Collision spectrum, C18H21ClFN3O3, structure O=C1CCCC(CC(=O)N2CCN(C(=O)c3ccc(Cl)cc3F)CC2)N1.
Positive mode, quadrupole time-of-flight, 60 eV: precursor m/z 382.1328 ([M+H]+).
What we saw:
98.060	20	C5H8NO+
108.984	3	C6H2Cl+
128.991	15	C6H3ClF+
156.986	100	C7H3ClFO+
200.028	2	C9H8ClFNO+
Ion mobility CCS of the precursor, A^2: 180.4
